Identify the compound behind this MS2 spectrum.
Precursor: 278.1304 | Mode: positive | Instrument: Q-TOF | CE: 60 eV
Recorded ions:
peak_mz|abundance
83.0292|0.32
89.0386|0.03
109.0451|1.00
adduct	[M+H]+
neutral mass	277.1227
precursor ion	C14H17FN3O2+
fragments	109.0451 C7H6F+; 89.0386 C7H5+
diagnostic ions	109.0451 = fluorobenzyl
formula	C14H16FN3O2
rdbe	8
groups	urea, benzene ring, aryl fluoride
smiles	Cc1cc(CNC(=O)N(C)Cc2ccc(F)cc2)on1
